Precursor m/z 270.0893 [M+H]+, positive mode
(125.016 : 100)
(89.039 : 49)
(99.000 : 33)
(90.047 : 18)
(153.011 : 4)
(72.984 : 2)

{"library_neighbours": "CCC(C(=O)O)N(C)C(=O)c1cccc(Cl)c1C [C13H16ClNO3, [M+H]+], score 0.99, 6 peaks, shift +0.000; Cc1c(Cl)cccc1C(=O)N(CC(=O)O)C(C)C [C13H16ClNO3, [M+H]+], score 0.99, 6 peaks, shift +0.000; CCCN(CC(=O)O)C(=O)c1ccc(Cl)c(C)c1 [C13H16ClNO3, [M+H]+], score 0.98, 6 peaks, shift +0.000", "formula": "C13H16ClNO3", "groups": "carboxylic acid, amide, benzene ring, aryl chloride", "name": "(2R)-2-[(3-chloro-2-methylphenyl)formamido]-3-methylbutanoic acid", "smiles": "Cc1c(Cl)cccc1C(=O)NC(C(=O)O)C(C)C", "instrument": "Bruker timsTOF Pro 2", "collision_energy": "60 eV", "ccs": "160.3"}
